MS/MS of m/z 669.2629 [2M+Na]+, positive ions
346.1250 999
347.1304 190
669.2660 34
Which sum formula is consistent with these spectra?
C15H16F3N5
Key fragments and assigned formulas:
346.1250 C15H16F3N5Na+
Instrument:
Bruker timsTOF Pro 2
CE:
20 eV
Collision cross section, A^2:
263.5
